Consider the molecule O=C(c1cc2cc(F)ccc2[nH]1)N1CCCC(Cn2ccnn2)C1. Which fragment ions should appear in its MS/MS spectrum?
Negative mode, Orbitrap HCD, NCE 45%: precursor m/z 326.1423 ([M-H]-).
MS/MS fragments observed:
41.998  11 "CNO-"; 68.025  100 "C2H2N3-"; 133.033  34 "C8H4FN-"; 134.041  83 "C8H5FN-"; 147.048  17; 191.062  7 "C10H8FN2O-"; 257.109  37 "C15H14FN2O-"
